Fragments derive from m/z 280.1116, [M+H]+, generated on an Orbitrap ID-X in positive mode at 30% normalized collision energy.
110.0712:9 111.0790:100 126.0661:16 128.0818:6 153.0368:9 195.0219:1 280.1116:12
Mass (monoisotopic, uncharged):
279.1041
Determine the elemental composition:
C13H17N3O2S
Label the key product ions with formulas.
153.0368 C8H9OS+, 111.0790 C5H9N3+, 110.0712 C5H8N3+
Putative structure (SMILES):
c1(C)ccc(S(=O)(=O)Cc2nnc(C)n2C)cc1C
